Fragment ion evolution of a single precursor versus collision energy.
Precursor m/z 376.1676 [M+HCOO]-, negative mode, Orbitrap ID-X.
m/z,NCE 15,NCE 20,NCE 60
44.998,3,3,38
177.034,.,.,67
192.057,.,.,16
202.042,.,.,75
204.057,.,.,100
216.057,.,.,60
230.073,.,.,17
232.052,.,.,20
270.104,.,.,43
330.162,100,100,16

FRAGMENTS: 330.162 C18H21FN3O2-, 192.057 C12H6N3-
FORMULA: C18H22FN3O2
NAME: 8-fluoro-7-methoxy-N-{6-oxaspiro[4.5]decan-9-yl}quinazolin-4-amine
SMILES: COc1ccc2c(NC3CCOC4(CCCC4)C3)ncnc2c1F
